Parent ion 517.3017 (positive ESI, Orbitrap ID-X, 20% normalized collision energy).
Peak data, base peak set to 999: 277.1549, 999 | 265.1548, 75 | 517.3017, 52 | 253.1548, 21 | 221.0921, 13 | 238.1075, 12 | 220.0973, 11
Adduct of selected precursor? [M+H]+. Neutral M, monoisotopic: 516.2948. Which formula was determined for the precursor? C27H41N4O6+. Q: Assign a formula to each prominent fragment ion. 277.1549 C15H21N2O3+, 265.1548 C14H21N2O3+. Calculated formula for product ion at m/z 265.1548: C14H21N2O3+. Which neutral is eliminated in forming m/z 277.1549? C12H20N2O3. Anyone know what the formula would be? C27H40N4O6. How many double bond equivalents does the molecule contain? 10. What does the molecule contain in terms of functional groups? imide, urea. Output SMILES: CCCCN1C(=O)C(=CC=CC2C(=O)N(CCCC)C(=O)N(CCCC)C2=O)C(=O)N(CCCC)C1=O. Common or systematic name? DiBAC4(3).
